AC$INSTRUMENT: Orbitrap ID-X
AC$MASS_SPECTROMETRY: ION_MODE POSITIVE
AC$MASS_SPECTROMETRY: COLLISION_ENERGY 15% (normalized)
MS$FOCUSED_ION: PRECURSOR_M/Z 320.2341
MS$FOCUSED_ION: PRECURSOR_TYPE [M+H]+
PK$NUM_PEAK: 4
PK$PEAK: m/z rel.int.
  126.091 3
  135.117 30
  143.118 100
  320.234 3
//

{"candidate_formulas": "C11H29N9S (+0.5 ppm), C16H34NO3P (-2.5 ppm), C18H29N3O2 (+2.7 ppm); 5 CHNOPSFCl formulas within 5 ppm", "formula": "C18H29N3O2", "fragments": "143.118 C7H15N2O+; 135.117 C10H15+; 126.091 C7H12NO+", "class": "Piperidines / N-acylpiperidines", "smiles": "CC(=O)N1CCC(NC(=O)NC23CC4CC(CC(C4)C2)C3)CC1"}
